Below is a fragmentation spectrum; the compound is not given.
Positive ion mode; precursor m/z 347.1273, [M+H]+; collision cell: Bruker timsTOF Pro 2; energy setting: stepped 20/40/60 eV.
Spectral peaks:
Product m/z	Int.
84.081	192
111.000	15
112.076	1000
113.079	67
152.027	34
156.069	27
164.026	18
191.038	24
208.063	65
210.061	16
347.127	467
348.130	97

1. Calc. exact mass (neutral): 346.1197
2. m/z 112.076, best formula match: C6H10NO+
3. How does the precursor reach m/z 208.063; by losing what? C7H9NO2
4. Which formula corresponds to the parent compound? C17H19ClN4O2
5. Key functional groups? amide, lactam, benzene ring, pyrazole, aryl chloride
6. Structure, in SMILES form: Cc1c(NC(=O)C2CCCC(=O)N2C)cnn1-c1cccc(Cl)c1
